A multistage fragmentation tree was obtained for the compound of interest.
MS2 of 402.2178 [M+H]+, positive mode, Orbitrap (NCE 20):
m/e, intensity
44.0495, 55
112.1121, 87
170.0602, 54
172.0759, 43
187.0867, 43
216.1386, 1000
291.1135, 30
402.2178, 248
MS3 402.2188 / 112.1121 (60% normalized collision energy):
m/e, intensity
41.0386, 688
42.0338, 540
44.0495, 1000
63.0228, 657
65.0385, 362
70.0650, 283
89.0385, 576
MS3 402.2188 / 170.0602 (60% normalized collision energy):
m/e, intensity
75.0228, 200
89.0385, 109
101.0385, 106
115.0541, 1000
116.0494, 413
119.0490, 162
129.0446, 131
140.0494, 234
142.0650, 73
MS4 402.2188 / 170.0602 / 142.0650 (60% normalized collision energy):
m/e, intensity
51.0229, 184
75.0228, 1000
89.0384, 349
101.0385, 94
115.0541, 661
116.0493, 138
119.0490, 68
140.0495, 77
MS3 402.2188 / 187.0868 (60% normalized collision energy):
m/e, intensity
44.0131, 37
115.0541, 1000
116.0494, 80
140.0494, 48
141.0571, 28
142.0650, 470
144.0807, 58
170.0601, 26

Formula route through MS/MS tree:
C25H28N3O2+, minus C18H14N2O2 gives C7H14N+
C25H28N3O2+, minus C14H20N2O gives C11H8NO+, minus CO gives C10H8N+
C25H28N3O2+, minus C14H17NO gives C11H11N2O+
formula	C25H27N3O2
smiles	Cc1nc2ccccc2cc1C(=O)NC1CC2(CCN(C)CC2)Oc2ccccc21
